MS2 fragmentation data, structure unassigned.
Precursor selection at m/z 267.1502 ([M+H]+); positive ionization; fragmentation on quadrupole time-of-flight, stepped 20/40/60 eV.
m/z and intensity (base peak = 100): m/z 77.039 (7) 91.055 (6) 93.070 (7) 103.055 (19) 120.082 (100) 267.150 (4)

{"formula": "C17H18N2O", "smiles": "c1cccc2c1CN(C(=O)C(N)Cc1ccccc1)C2", "name": "(2S)-2-amino-1-(2,3-dihydro-1H-isoindol-2-yl)-3-phenylpropan-1-one"}
